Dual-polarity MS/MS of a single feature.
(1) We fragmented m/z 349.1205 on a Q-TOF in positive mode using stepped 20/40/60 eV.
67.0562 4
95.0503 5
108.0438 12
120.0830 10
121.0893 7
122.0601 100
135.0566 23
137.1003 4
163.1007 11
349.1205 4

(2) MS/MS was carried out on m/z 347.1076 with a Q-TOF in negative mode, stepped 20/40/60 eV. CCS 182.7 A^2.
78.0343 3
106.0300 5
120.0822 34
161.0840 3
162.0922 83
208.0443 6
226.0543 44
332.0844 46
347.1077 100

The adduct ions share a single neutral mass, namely 348.1132 from 349.1205 as [M+H]+; 348.1149 from 347.1076 as [M-H]-.
Q: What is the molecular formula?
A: C17H20N2O4S
Q: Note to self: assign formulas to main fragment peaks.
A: from the [M+H]+ precursor, 163.1007 C10H13NO+, 122.0601 C7H8NO+, 121.0893 C8H11N+, 108.0438 C6H6NO+, 95.0503 C6H7O+
Q: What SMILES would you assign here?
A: c1(NC(C)=O)cc(C)c(S(=O)(=O)Nc2ccc(OC)cc2)c(C)c1
